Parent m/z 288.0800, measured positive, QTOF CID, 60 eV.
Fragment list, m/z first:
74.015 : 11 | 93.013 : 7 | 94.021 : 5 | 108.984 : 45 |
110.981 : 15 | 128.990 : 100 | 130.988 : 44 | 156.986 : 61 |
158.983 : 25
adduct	[M+H]+
formula	C13H15ClFNO3
groups	carboxylic acid, amide, benzene ring, aryl fluoride, aryl chloride
smiles	c1cc(F)c(C(=O)NC(CC(C)C)C(=O)O)c(Cl)c1
